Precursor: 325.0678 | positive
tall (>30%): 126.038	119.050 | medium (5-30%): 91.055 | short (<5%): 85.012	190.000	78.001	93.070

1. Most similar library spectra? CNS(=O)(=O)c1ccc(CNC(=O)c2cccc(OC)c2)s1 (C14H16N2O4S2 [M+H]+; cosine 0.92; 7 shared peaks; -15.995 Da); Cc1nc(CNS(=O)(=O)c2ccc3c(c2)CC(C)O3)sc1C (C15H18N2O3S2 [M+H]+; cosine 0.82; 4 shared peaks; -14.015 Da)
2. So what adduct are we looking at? [M+H]+
3. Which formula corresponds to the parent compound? C14H16N2O3S2
4. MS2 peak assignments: 119.050 C8H7O+; 91.055 C7H7+
5. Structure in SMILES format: CNS(=O)(=O)c1ccc(CNC(=O)c2ccccc2C)s1
6. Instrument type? Bruker timsTOF Pro 2
7. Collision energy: 40 eV
8. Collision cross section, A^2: 177.4
